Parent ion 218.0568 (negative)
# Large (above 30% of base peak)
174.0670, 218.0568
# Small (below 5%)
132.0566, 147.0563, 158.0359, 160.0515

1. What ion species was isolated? [M-H]-
2. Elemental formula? C10H9N3O3
3. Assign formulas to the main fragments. 174.0670 C9H8N3O-
4. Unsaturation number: 8
5. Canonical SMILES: Cn1cc(-n2cc(C(=O)O)ccc2=O)cn1
6. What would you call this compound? 1-(1-methyl-1H-pyrazol-4-yl)-6-oxo-1,6-dihydropyridine-3-carboxylic acid
7. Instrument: Orbitrap ID-X
8. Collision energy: 15% (normalized)
